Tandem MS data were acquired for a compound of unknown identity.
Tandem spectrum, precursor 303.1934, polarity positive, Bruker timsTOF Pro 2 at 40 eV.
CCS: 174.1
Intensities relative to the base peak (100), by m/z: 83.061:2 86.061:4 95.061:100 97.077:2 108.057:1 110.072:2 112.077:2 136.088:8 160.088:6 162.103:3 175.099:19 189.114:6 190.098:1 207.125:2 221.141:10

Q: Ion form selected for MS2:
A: [M+H]+
Q: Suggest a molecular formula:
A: C15H22N6O
Q: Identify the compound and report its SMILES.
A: c1ncn(C)c1CN1CC(OC)CC1c1nc(C2CC2)n[nH]1
